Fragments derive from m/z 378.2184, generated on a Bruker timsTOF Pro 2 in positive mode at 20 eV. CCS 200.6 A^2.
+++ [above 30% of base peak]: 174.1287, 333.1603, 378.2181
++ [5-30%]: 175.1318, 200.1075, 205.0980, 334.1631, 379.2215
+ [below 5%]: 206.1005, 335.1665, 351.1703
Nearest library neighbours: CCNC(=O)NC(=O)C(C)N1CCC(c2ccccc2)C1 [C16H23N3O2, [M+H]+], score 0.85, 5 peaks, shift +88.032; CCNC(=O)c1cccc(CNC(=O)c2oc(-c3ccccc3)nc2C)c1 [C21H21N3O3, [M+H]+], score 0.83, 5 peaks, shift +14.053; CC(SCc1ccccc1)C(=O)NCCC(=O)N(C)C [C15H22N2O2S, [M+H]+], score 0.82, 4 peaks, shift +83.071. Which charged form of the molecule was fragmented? [M+H]+. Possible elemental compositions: C23H27N3O2 (+2.1 ppm), C22H32ClNO2 (-2.7 ppm), C17H29F2N3O4 (-3.9 ppm); 44 CHNOPSFCl formulas within 10 ppm. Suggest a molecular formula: C23H27N3O2. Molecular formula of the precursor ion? C23H28N3O2+. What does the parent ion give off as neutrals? C2H7N (dimethylamine or ethylamine) to 333.1603. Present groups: amide, benzene ring, indole. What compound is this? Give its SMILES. CCNC(=O)c1cccc(CNC(=O)c2cn(CC(C)C)c3ccccc23)c1.
